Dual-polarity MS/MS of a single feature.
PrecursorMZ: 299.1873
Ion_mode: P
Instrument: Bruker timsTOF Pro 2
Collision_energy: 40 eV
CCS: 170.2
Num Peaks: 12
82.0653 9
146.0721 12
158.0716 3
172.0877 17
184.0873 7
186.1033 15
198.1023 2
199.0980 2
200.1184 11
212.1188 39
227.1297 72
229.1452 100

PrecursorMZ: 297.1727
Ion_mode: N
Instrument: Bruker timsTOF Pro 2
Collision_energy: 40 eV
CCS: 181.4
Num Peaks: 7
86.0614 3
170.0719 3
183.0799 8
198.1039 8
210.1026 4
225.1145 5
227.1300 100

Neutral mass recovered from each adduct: 298.1800 from 299.1873 as [M+H]+; 298.1800 from 297.1727 as [M-H]-.
Suggest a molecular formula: C17H22N4O
Can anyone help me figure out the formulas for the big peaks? from the [M-H]- precursor, 227.1300 C13H15N4-, 225.1145 C13H13N4-, 210.1026 C13H12N3-, 198.1039 C12H12N3-, 170.0719 C10H8N3-
Annotation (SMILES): CCCC(=O)N1CCC(c2nc(-c3ccccc3)n[nH]2)CC1
Chemical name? 1-[4-(3-phenyl-1H-1,2,4-triazol-5-yl)piperidin-1-yl]butan-1-one
